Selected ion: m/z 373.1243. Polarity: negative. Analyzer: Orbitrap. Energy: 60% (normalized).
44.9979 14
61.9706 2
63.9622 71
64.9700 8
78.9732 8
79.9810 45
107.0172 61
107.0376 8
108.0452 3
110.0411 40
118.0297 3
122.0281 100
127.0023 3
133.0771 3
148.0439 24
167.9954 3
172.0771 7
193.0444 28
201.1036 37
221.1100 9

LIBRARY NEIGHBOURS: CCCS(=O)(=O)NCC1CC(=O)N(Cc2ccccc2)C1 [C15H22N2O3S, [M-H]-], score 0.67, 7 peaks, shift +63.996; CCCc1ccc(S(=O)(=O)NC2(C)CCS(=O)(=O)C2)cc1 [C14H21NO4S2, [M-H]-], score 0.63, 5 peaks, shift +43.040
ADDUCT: [M+HCOO]-
NEUTRAL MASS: 328.1257
FORMULA: C15H21FN2O3S
FRAGMENTS: 122.0281 C3H8NO2S-, 110.0411 C6H5FN-, 107.0172 C3H7O2S-, 79.9810 H2NO2S-, 63.9622 O2S-
SMILES: CCCS(=O)(=O)N1CCC(C(=O)Nc2ccccc2F)CC1
